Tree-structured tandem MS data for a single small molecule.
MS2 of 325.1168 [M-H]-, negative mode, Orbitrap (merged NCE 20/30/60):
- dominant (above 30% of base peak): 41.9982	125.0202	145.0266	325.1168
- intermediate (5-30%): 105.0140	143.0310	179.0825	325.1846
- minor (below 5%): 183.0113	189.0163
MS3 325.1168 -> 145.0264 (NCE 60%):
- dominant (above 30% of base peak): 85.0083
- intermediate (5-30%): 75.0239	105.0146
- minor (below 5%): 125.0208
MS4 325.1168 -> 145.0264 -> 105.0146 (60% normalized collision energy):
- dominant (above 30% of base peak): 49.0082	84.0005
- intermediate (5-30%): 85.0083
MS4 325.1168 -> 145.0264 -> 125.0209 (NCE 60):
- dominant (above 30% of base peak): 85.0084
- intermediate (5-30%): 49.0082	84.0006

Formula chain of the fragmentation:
C16H16F3N2O2- -(C9H12N2O2)-> C7H4F3- -(F2H2)-> C7H2F-
C16H16F3N2O2- -(C9H12N2O2)-> C7H4F3- -(FH)-> C7H3F2-
- Candidate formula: C16H17F3N2O2
- Top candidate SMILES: C1CCC12NC(=O)CCC2NC(=O)c1cccc(C(F)F)c1F
